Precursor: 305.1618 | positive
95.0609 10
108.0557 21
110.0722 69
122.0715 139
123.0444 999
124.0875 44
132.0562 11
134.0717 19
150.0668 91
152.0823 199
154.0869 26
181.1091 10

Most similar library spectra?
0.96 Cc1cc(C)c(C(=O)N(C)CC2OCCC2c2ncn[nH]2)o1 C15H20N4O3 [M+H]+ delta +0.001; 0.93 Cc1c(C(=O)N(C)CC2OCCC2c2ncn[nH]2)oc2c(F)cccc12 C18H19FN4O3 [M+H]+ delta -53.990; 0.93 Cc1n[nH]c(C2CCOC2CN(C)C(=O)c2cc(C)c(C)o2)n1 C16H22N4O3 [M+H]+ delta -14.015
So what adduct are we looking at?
[M+H]+
What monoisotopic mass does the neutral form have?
304.1535
Formulas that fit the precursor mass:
C10H23F3N4OS (+0.2 ppm), C15H20N4O3 (+3.2 ppm), C15H28O2S2 (+4.8 ppm), C9H21N8O2P (+6.6 ppm); 22 CHNOPSFCl formulas within 10 ppm
What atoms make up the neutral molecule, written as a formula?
C15H20N4O3
SMILES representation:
Cc1cc(C(=O)N(C)CC2OCCC2c2ncn[nH]2)oc1C
Which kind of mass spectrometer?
Bruker timsTOF Pro 2
Energy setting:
40 eV
CCS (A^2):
173.4
